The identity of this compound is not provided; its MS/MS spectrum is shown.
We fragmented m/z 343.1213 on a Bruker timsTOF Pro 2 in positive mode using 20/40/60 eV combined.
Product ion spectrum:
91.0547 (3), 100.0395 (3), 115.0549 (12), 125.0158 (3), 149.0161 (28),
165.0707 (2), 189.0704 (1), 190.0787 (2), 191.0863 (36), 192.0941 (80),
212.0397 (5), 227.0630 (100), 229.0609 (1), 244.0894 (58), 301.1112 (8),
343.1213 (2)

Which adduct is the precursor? [M+H]+. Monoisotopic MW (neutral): 342.1135. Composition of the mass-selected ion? C19H20ClN2O2+. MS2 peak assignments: 244.0894 C15H15ClN+, 227.0630 C15H12Cl+, 192.0941 C15H12+. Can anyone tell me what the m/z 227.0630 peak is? C15H12Cl+. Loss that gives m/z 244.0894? C4H5NO2. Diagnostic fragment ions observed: 125.0158 = chlorobenzyl; 91.0547 = benzyl/tropylium. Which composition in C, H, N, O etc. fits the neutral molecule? C19H19ClN2O2. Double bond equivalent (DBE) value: 11. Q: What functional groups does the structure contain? amide; benzene ring; aryl chloride. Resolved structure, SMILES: CC(=O)NCC(=O)N1Cc2cc(Cl)ccc2CC1c1ccccc1.
